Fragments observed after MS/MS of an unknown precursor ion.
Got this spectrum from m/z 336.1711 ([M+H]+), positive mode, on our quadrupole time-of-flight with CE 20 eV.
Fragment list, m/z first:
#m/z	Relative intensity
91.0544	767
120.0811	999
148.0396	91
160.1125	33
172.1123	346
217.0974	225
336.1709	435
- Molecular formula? C20H21N3O2
- Which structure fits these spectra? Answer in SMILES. NC(=O)c1ccc(C(=O)N2CC3(CCN3Cc3ccccc3)C2)cc1
